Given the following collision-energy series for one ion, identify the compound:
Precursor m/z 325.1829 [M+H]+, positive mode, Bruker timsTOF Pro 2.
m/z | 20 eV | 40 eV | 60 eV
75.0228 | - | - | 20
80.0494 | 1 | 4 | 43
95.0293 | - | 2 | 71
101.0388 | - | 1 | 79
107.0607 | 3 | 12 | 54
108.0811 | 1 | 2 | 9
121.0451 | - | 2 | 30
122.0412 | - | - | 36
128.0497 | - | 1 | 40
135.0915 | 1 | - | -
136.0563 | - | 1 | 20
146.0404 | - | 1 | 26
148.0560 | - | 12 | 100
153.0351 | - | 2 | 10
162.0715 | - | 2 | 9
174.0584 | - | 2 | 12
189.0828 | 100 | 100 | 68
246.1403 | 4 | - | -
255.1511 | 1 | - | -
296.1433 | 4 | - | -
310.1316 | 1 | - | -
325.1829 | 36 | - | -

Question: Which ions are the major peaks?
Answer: 189.0828 C11H10FN2+, 174.0584 C10H7FN2+, 146.0404 C9H5FN+, 107.0607 C6H7N2+, 101.0388 C8H5+, 95.0293 C6H4F+, 80.0494 C5H6N+, 75.0228 C6H3+
Question: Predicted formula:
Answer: C19H21FN4
Question: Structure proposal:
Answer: CCC(NCc1cn(-c2cccc(F)c2)nc1C)c1ccncc1
